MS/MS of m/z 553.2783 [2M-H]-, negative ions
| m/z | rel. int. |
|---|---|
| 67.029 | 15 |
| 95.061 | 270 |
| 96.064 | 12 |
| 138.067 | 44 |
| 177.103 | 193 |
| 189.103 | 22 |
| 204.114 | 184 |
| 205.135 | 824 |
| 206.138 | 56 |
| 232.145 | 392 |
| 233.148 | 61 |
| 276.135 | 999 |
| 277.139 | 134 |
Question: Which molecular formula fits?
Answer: C14H19N3O3
Question: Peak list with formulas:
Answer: 276.135 C14H18N3O3-; 232.145 C13H18N3O-; 205.135 C12H17N2O-; 177.103 C10H13N2O-; 95.061 C5H7N2-
Question: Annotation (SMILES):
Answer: CCn1cc(C(=O)N2CCC3(CC2)CC3C(=O)O)cn1
Question: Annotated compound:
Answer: 6-(1-ethyl-1H-pyrazole-4-carbonyl)-6-azaspiro[2.5]octane-1-carboxylic acid
Question: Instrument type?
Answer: Bruker timsTOF Pro 2
Question: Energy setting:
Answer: 60 eV
Question: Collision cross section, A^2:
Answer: 226.0
